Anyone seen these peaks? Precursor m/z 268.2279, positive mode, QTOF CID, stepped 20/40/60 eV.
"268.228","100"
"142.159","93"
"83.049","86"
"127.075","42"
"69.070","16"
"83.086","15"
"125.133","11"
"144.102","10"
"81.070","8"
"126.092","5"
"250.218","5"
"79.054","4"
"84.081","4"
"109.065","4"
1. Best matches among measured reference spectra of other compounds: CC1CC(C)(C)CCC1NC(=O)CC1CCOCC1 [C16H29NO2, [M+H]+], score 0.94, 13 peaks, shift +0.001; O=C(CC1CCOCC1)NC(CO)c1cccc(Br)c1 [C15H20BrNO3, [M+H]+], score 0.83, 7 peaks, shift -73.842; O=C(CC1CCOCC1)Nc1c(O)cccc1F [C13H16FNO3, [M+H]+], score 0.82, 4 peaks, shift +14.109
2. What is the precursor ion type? [M+H]+
3. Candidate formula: C16H29NO2
4. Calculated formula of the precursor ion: C16H30NO2+
5. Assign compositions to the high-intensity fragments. 142.159 C9H20N+, 127.075 C7H11O2+, 83.086 C6H11+, 83.049 C5H7O+, 69.070 C5H9+
6. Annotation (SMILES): CC(CC1CCCCC1)NC(=O)CC1CCOCC1
